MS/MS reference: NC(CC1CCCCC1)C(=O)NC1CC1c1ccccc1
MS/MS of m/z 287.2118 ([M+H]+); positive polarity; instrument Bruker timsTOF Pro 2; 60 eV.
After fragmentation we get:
67.054; 8 C5H7+ | 83.086; 88 C6H11+ | 91.054; 100 C7H7+ | 105.069; 11 C8H9+ | 109.100; 9 C8H13+ | 115.054; 99 C9H7+ | 117.070; 62 C9H9+ | 126.128; 16 C8H16N+
